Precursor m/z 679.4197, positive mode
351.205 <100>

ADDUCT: [2M+Na]+
FORMULA: C20H28N2O2
FRAGMENTS: 351.205 C20H28N2NaO2+
INSTRUMENT: Bruker timsTOF Pro 2
COLLISION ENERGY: 40 eV
CCS: 256.7
